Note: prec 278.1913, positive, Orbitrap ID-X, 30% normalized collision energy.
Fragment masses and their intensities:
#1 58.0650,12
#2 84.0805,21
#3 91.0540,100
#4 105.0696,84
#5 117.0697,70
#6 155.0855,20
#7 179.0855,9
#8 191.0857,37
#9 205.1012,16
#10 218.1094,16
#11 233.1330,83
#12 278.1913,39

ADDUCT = [M+H]+
FORMULA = C20H23N
FRAGMENTS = 233.1330 C18H17+, 205.1012 C16H13+, 191.0857 C15H11+, 155.0855 C12H11+, 117.0697 C9H9+, 105.0696 C8H9+, 91.0540 C7H7+, 84.0805 C5H10N+
DIAGNOSTIC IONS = 91.0540 = benzyl/tropylium; 58.0650 = dimethyliminium
RDBE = 10
CLASS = Benzenoids > Dibenzocycloheptenes
SMILES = C1(=CCCN(C)C)c2ccccc2CCc2ccccc21
NAME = amitriptyline
